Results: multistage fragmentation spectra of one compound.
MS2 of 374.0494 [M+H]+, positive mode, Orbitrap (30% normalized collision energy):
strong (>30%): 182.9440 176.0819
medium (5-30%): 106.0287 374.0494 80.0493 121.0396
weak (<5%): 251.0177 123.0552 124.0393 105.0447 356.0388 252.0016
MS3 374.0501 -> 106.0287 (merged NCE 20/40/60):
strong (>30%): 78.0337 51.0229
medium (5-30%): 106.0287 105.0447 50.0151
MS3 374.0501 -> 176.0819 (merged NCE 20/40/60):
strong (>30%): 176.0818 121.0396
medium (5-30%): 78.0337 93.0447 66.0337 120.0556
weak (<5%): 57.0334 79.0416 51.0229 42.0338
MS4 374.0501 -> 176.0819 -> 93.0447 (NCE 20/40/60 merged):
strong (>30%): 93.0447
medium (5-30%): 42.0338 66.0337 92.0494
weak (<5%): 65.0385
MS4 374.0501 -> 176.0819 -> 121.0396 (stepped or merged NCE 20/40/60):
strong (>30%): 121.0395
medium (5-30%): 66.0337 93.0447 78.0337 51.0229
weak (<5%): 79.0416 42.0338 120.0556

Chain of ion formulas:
C17H17BrN3O2+ -(C11H13BrN2O)-> C6H4NO+
C17H17BrN3O2+ -(C8H7BrO)-> C9H10N3O+ -(C4H5NO)-> C5H5N2+
C17H17BrN3O2+ -(C8H7BrO)-> C9H10N3O+ -(C3H5N)-> C6H5N2O+
formula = C17H16BrN3O2
name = 5-(4-bromophenyl)-3-ethyl-1-isonicotinoyl-4,5-dihydro-1H-pyrazol-5-ol
smiles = C1(CC)=NN(C(=O)c2ccncc2)C(O)(c2ccc(Br)cc2)C1
